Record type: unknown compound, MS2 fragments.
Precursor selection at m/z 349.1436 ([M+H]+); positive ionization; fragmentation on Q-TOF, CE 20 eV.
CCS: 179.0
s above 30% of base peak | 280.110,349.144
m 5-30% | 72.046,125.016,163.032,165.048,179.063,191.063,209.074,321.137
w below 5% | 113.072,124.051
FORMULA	C17H21ClN4O2
SMILES	O=C(CCn1ccnn1)NCC1(c2cccc(Cl)c2)CCOCC1
